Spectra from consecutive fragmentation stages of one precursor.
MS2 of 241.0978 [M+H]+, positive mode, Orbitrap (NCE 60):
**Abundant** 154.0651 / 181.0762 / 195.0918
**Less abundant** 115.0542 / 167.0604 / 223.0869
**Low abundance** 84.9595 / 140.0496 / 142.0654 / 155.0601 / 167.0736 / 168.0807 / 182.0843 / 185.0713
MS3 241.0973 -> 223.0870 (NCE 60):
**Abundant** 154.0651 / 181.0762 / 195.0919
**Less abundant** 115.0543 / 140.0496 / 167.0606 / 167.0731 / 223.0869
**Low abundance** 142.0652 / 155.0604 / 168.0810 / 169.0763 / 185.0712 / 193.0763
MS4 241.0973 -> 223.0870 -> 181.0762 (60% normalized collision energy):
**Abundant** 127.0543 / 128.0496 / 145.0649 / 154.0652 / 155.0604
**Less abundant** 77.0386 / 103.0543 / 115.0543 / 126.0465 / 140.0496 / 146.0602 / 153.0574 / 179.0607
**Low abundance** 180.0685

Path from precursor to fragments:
C14H13N2O2+ -(H2O)-> C14H11N2O+ -(C2H2O)-> C12H9N2+
- Formula: C14H12N2O2
- Natural-product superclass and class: Alkaloids > Tryptophan alkaloids
- What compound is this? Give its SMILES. O=C(O)CCc1nccc2c1[nH]c1ccccc12
- Give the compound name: 3-(9H-pyrido(3,4-b)indol-1-yl)propanoic acid
